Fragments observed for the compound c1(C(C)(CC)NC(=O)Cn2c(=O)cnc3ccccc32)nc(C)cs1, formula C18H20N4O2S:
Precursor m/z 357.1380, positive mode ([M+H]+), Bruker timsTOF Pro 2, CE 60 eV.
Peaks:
72.0037 : 3 / 73.0111 : 4 / 82.0659 : 5 (C5H8N+) / 100.0224 : 7 (C4H6NS+) / 104.0502 : 6 / 112.0226 : 51 / 113.0298 : 35 / 126.0381 : 15 (C6H8NS+) / 131.0614 : 51 (C8H7N2+) / 138.0380 : 19 (C7H8NS+) / 139.0461 : 83 (C7H9NS+) / 154.0693 : 100 (C8H12NS+)
